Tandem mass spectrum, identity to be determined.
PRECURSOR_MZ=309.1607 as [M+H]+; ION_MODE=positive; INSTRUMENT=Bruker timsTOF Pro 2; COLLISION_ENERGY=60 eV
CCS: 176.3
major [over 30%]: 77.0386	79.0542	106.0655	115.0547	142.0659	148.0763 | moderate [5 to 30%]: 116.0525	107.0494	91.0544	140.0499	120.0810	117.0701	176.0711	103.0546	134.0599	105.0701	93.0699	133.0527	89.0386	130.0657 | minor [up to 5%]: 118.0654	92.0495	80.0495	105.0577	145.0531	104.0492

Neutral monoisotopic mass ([M+H]+): 309.1607 - 1.0073 = 308.1534 Da
The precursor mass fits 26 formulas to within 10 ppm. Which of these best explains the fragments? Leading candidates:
C16H21FN2O3 -0.6 ppm, 93%
C19H20N2O2 +3.1 ppm, 95%
C16H24N2O2S -7.9 ppm, 93%
C12H17FN8O +8.1 ppm, 94%
Consensus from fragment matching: C19H20N2O2 (+3.1 ppm error, RDBE 11).
My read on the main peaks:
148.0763 C9H10NO+, loss of C10H11NO
142.0659 C10H8N+, loss of C9H13NO2
140.0499 C10H6N+, loss of C9H15NO2
120.0810 C8H10N+, loss of C11H11NO2
115.0547 C9H7+, loss of C10H14N2O2
106.0655 C7H8N+, loss of C12H13NO2
91.0544 C7H7+, loss of C12H14N2O2; benzyl/tropylium
79.0542 C6H7+, loss of C13H14N2O2
77.0386 C6H5+, loss of C13H16N2O2; phenyl
Structural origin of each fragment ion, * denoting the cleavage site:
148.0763 *c1ccc(C)c(NC(C)=O)c1
115.0547 *CCc1ccccc1C*
106.0655 *Nc1cc(*)ccc1C
79.0542 *c1ccccc1*
Pretty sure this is N(C(C)=O)c1cc(C(=O)N2CCc3ccccc3C2)ccc1C - formula checks out as C19H20N2O2.
